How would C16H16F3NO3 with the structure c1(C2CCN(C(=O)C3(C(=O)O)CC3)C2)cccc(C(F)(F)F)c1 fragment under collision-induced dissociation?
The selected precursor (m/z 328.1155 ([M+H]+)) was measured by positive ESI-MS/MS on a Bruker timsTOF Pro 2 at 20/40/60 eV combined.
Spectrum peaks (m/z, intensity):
**mid [5 to 30%]** 95.013 [C5H3O2+],113.024 [C5H5O3+],159.042 [C8H6F3+],179.067
**high [over 30%]** 97.029 [C5H5O2+],199.073 [C11H10F3+],310.105 [C16H15F3NO2+],328.116 [C16H17F3NO3+]
Collision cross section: 172.0
